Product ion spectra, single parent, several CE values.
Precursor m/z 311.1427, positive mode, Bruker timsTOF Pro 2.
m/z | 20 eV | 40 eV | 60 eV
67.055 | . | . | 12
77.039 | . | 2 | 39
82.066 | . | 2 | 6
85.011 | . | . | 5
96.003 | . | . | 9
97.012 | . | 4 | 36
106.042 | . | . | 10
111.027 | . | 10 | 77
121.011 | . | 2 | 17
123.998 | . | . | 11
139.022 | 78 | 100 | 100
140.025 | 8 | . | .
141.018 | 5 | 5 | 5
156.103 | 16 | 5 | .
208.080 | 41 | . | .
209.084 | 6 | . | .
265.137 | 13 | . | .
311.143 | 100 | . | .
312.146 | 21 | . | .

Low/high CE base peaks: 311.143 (C15H23N2O3S+) / 139.022 (C7H7OS+).
1. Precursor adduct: [M+H]+
2. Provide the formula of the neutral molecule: C15H22N2O3S
3. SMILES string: CCc1ccsc1C(=O)NC1CC(N(CC)CC(=O)O)C1
